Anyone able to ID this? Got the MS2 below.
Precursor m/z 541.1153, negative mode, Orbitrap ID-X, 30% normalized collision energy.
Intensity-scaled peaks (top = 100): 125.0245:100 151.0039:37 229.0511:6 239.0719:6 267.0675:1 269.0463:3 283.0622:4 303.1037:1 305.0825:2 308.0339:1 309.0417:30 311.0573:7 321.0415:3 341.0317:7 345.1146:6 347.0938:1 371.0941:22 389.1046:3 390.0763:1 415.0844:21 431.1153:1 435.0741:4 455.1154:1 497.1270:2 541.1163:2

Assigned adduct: [M-H]-. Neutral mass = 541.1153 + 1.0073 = 542.1226 Da.
5 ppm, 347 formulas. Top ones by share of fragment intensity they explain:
C23H19F5N4O6 +0.2 ppm, 99%
C27H23FO11 +0.3 ppm, 99%
C29H20F2N4O3S +0.3 ppm, 100%
C30H22O10 +2.4 ppm, 100%
Result: C30H22O10 (+2.4 ppm, RDBE 20). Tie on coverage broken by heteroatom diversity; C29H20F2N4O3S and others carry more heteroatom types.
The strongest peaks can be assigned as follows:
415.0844 C24H15O7-, loss of C6H6O3
371.0941 C23H15O5-, loss of C7H6O5
309.0417 C17H9O6-, loss of C13H12O4
151.0039 C7H3O4-, loss of C23H18O6
125.0245 C6H5O3-, loss of C24H16O7
Identified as c1cc(C2Oc3cc(O)cc(O)c3C(=O)C2C2C(=O)c3c(O)cc(O)cc3OC2c2ccc(O)cc2)ccc1O (molecular formula C30H22O10).
NP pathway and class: Shikimates and Phenylpropanoids > Flavonoids
